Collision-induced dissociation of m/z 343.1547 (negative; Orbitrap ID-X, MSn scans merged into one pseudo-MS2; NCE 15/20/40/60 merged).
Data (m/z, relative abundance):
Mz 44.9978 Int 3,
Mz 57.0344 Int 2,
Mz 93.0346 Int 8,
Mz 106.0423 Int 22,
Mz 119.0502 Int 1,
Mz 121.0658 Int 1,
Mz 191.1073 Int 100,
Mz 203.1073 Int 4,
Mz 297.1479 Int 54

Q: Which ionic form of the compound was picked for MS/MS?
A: [M+HCOO]-
Q: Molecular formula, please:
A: C19H22O3
Q: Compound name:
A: Acerogenin G
Q: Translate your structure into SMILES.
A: O=C(CCCCc1ccc(O)cc1)CCc1ccc(O)cc1
Q: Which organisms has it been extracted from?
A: Parthenocissus tricuspidata, Curcuma kwangsiensis, Acer maximowiczianum
